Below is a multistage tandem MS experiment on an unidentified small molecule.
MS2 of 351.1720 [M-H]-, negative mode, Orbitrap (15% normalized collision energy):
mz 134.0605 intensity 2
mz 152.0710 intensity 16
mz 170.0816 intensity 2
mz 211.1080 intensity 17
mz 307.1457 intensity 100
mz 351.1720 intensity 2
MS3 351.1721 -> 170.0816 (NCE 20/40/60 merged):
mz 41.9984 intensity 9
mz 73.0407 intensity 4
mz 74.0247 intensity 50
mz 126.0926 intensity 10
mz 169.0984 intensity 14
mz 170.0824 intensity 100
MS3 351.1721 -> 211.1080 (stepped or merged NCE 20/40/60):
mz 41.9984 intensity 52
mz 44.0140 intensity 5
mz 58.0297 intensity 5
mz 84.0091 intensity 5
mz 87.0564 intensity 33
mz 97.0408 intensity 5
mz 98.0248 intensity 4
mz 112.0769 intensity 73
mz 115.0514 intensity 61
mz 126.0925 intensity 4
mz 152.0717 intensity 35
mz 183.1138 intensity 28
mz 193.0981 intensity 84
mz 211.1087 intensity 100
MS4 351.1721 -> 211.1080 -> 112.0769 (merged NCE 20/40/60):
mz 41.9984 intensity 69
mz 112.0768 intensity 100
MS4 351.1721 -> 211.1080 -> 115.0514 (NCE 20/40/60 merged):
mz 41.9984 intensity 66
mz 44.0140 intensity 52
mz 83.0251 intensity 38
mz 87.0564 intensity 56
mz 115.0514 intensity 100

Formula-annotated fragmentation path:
C18H24FN2O4- -(C10H12FNO)-> C8H12NO3-
C18H24FN2O4- -(C8H9FO)-> C10H15N2O3- -(C4H5NO2)-> C6H10NO-
C18H24FN2O4- -(C8H9FO)-> C10H15N2O3- -(C6H8O)-> C4H7N2O2-
Formula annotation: C18H25FN2O4. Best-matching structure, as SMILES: CC(O)C(NC(=O)C1CCCC1)C(=O)NCC(O)c1ccccc1F.
